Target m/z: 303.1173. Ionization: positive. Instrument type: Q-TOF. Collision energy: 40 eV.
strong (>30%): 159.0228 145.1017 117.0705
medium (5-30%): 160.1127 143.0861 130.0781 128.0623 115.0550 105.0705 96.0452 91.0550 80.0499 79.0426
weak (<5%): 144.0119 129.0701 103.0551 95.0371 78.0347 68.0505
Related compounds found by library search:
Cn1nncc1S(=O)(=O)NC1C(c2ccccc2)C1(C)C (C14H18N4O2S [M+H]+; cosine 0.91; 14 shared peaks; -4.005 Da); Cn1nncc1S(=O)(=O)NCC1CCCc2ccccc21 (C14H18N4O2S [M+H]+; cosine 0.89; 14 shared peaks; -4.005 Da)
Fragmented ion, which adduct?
[M+H]+
What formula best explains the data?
C16H18N2O2S
Which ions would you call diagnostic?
91.0550 = benzyl/tropylium
Compound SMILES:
c1ncccc1S(=O)(=O)NCC1(C)Cc2ccccc2C1
What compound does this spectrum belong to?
N-[(2-methyl-2,3-dihydro-1H-inden-2-yl)methyl]pyridine-3-sulfonamide
